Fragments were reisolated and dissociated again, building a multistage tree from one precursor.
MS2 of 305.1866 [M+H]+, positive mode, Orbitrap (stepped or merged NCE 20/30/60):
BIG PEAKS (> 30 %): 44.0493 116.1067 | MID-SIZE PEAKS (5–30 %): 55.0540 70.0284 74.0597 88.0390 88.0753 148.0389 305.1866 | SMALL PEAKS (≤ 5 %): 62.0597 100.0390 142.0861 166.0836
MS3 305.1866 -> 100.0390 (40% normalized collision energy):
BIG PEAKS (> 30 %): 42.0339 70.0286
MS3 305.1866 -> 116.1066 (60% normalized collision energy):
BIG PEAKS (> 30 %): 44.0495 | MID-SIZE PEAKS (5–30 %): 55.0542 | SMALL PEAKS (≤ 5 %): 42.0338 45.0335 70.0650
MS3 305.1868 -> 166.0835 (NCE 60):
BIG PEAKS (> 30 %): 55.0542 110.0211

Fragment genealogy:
C17H25N2O3+ -(C13H19NO)-> C4H6NO2+
C17H25N2O3+ -(C11H11NO2)-> C6H14NO+
What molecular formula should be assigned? C17H24N2O3
Structure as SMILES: CC1CCOCCN1C(=O)Nc1cccc2c1OC(C)(C)C2
